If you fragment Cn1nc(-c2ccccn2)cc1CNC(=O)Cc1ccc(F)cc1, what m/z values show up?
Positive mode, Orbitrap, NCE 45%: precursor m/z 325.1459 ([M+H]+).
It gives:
{129.0573 ... 3, 130.0650 ... 18 C9H8N+, 160.0868 ... 18 C9H10N3+, 172.0868 ... 100 C10H10N3+, 325.1459 ... 5 C18H18FN4O+}
